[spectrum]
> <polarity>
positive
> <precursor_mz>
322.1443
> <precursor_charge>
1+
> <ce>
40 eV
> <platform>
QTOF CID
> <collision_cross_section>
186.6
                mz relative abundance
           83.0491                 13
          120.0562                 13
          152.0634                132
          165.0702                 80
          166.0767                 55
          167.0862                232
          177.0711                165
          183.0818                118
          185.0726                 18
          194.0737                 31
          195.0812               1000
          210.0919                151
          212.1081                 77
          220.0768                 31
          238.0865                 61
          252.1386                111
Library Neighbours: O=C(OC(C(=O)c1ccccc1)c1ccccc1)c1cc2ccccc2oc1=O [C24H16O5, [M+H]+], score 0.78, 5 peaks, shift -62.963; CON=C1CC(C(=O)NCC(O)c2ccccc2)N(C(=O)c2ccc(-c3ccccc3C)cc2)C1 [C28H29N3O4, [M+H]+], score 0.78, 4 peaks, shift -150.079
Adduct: [M+H-H2O]+
Formula: C20H21NO4
Fragments: 252.1386 C17H18NO+; 210.0919 C14H12NO+; 195.0812 C14H11O+; 183.0818 C13H11O+; 177.0711 C14H9+; 167.0862 C13H11+; 165.0702 C13H9+; 152.0634 C12H8+
Name: 3-{[3-(2,3-dihydro-1-benzofuran-5-yl)phenyl]carbamoyl}-2,2-dimethylpropanoic acid
Smiles: CC(C)(CC(=O)Nc1cccc(-c2ccc3c(c2)CCO3)c1)C(=O)O
